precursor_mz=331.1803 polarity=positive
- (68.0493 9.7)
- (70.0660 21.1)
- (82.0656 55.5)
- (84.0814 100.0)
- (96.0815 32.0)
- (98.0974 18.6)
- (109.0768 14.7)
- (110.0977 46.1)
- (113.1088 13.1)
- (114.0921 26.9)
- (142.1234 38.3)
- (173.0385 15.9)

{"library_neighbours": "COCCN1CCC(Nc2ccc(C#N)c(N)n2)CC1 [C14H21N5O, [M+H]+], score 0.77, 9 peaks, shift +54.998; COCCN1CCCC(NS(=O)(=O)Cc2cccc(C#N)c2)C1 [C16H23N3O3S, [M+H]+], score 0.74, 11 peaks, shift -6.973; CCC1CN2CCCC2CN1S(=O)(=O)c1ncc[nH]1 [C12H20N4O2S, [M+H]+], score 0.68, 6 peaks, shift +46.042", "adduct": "[M+H]+", "neutral_mass": "330.1726", "formula": "C14H26N4O3S", "diagnostic_ions": "84.0814 = tetrahydropyridinium (piperidine type)", "smiles": "COCCN1CCCC(NS(=O)(=O)c2c(C)nn(C)c2C)C1", "name": "N-[1-(2-methoxyethyl)piperidin-3-yl]-1,3,5-trimethyl-1H-pyrazole-4-sulfonamide", "instrument": "Bruker timsTOF Pro 2", "collision_energy": "60 eV", "ccs": "174.5"}
